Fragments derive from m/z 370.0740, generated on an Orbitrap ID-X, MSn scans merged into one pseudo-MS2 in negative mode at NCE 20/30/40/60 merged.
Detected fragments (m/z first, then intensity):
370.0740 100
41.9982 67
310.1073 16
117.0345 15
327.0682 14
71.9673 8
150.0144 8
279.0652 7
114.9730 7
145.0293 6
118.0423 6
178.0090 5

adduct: [M-H]-
formula: C19H17NO5S
fragments: 327.0682 C18H15O4S-, 310.1073 C18H16NO4-, 117.0345 C8H5O-, 71.9673 C2OS-, 41.9982 CNO-
smiles: COc1cccc(C(=O)COc2ccc(CC3SC(=O)NC3=O)cc2)c1
